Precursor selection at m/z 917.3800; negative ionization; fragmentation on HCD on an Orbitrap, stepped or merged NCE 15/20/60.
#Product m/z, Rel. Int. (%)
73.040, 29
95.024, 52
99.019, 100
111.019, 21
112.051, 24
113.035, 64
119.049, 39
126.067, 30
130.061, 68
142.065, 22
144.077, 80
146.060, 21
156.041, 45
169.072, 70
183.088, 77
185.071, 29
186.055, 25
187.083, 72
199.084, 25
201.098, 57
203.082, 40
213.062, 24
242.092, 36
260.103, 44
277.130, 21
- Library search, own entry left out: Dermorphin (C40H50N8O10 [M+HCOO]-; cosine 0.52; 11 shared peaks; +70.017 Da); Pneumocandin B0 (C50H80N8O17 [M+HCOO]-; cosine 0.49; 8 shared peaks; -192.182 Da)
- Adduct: [M+HCOO]-
- State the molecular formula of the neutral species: C42H52N10O11
- Best-matching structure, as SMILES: CC(NC(=O)CN)C(=O)NC(CO)C(=O)NC(Cc1ccccc1)C(=O)NC(Cc1ccc(O)cc1)C(=O)NC(CO)C(=O)NC(Cc1c[nH]c2ccccc12)C(=O)NCC(N)=O
- Name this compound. Leucokinin VIII
